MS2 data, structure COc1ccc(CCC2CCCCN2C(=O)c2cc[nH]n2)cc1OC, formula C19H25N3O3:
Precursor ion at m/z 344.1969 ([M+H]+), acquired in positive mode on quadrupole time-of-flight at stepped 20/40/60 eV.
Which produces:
(77.040,52) / (91.055,53) / (95.024,660) / (95.086,53) / (107.049,168) / (108.058,48) / (112.051,47) / (124.051,128) / (136.052,58) / (151.076,940) / (160.088,45) / (177.091,84) / (191.107,116) / (201.128,115) / (206.129,91) / (233.155,149) / (250.182,104) / (344.198,1000)
Ion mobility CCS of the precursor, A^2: 256.7
